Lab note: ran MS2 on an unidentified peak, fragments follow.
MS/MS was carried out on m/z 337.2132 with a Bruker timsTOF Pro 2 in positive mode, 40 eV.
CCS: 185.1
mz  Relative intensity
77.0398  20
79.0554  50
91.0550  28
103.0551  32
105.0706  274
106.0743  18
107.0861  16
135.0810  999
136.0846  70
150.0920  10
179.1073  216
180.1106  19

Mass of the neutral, [M+H]+ basis: 337.2132 - 1.0073 = 336.2059 Da
Only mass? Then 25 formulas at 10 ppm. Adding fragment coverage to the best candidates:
C19H24N6 -1.0 ppm, 94%
C18H28N2O4 +3.0 ppm, 100%
C16H25FN6O -4.4 ppm, 95%
C18H29ClN4 -6.4 ppm, 94%
Record: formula C18H28N2O4; mass accuracy +3.0 ppm; RDBE 6; chosen by fragment support.
Reading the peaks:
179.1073 C11H15O2+, loss of C7H14N2O2
135.0810 C9H11O+, loss of C9H18N2O3
105.0706 C8H9+, loss of C10H20N2O4
103.0551 C8H7+, loss of C10H22N2O4
79.0554 C6H7+, loss of C12H22N2O4
Candidate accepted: CCOCc1cc(CN2CCCC(O)(CC(N)=O)C2)ccc1OC, C18H28N2O4.
